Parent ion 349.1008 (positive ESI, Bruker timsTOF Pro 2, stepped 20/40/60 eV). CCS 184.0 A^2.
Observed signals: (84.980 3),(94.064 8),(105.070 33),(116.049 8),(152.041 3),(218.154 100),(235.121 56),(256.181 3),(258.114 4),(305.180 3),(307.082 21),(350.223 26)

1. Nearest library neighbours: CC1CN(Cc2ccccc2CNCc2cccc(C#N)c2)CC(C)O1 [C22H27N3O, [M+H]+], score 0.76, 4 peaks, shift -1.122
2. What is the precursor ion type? [M+H]+
3. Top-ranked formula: C17H17FN2O3S
4. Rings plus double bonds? 10
5. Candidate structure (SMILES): Cc1ccc(NC(=O)c2ccccc2F)cc1N1CCCS1(=O)=O
